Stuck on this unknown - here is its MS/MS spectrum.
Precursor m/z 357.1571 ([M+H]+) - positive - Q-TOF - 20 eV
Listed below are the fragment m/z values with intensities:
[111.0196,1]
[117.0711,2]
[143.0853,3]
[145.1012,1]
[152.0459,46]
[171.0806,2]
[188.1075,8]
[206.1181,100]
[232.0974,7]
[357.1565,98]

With [M+H]+ as the ion type, we get M = 357.1571 - 1.0073 = 356.1498.
70 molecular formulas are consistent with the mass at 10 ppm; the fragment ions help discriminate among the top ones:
C15H21FN4O5 +0.6 ppm, 100%
C16H25N2O5P -0.8 ppm, 100%
C18H20N4O4 +3.8 ppm, 100%
Fragment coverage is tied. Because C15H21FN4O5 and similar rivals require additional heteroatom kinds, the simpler C18H20N4O4 is chosen (+3.8 ppm; RDBE 11).
Can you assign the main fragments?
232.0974 C13H14NO3+, loss of C5H7N3O
206.1181 C12H16NO2+, loss of C6H5N3O2
188.1075 C12H14NO+, loss of C6H7N3O3
152.0459 C6H6N3O2+, loss of C12H15NO2
143.0853 C11H11+, loss of C7H10N4O4
Candidate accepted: COc1cc(NC(=O)N2CCC(c3ccccc3C(=O)O)CC2)ncn1, C18H20N4O4.
